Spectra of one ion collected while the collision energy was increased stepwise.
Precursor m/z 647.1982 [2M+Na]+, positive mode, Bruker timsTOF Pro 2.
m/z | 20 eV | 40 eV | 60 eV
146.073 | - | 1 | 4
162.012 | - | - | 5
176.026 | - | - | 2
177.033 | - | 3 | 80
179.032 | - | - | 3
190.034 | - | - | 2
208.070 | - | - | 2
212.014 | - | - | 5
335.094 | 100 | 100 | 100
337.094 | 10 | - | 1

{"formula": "C16H16N4OS", "smiles": "c1(SCc2ncc(-c3ccccc3)o2)nnc(C)n1C1CC1"}
